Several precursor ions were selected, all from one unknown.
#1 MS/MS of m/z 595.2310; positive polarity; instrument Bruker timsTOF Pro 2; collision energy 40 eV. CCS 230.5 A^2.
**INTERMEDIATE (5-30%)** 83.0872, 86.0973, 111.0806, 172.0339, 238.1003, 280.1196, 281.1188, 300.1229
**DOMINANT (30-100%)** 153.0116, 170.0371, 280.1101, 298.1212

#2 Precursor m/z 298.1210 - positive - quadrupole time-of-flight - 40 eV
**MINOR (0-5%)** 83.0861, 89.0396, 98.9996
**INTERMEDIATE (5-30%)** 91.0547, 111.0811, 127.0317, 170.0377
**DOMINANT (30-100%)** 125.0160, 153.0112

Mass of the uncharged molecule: 297.1119 from 595.2310 as [2M+H]+; 297.1137 from 298.1210 as [M+H]+.
1. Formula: C15H20ClNO3
2. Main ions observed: from the [2M+H]+ precursor, 298.1212 C15H21ClNO3+; 280.1101 C15H19ClNO2+; 170.0371 C8H9ClNO+; 153.0116 C8H6ClO+; 83.0872 C6H11+
3. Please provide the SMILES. c1(Cl)c(C)cccc1C(=O)NC(C)(CC(=O)O)C(C)C
